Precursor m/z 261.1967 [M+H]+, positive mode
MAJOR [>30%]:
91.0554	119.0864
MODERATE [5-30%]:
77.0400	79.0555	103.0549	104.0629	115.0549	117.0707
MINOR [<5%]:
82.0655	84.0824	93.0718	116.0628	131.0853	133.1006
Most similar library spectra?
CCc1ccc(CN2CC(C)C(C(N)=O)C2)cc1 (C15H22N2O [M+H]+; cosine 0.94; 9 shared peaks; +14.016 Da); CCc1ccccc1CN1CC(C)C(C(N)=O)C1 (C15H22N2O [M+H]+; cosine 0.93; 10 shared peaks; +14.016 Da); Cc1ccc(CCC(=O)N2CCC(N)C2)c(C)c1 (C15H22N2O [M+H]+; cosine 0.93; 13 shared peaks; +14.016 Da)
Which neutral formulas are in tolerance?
C16H24N2O (+2.2 ppm), C13H25FN2O2 (-2.2 ppm), C15H29ClO (-4.9 ppm), C9H21FN8 (+8.1 ppm); 5 CHNOPSFCl formulas within 10 ppm
Anyone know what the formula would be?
C16H24N2O
Peak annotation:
119.0864 C9H11+; 117.0707 C9H9+; 115.0549 C9H7+; 104.0629 C8H8+; 91.0554 C7H7+
Compound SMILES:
Cc1ccc(CCC(=O)N2CCC(N)CC2)c(C)c1
Annotated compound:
1-(4-aminopiperidin-1-yl)-3-(2,4-dimethylphenyl)propan-1-one
Instrument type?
Bruker timsTOF Pro 2
Energy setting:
60 eV
CCS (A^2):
161.0
